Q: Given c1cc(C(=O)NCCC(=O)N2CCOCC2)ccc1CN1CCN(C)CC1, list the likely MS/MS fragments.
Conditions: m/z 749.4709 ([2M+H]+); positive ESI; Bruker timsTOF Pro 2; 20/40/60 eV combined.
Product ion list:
M/Z	rel. int.	ion
375.240	100	C20H31N4O3+
288.172	17	C16H22N3O2+
217.134	6	C13H17N2O+
190.085	4	C11H12NO2+
119.049	3	C8H7O+
CCS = 272.2
